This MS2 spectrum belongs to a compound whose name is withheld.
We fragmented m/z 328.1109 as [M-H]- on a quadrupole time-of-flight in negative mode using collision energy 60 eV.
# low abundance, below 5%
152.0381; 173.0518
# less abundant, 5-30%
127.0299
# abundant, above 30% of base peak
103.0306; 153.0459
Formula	C17H16FN3O3
Smiles	CC1CN(C(=O)c2ccc(-c3cncnc3)cc2F)CC1C(=O)O
